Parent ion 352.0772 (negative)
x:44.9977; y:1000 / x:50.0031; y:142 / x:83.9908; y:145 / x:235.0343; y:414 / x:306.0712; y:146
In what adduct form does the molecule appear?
[M+HCOO]-
Candidate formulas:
C14H14FN3O2S (-0.3 ppm), C15H18NO2PS (-1.9 ppm), C8H17Cl2F2N5O (+3.8 ppm); 26 CHNOPSFCl formulas within 5 ppm
Formula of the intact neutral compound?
C14H14FN3O2S
What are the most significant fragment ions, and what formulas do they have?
306.0712 C14H13FN3O2S-; 235.0343 C11H8FN2OS-; 83.9908 C3H2NS-
Losses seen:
CH2O2 (formic acid from the adduct) to 306.0712
rdbe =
9
Structural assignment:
CCNC(=O)c1nc(C(=O)NCc2ccccc2F)cs1
MS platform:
Orbitrap ID-X
Which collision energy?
NCE 15/20/60 merged
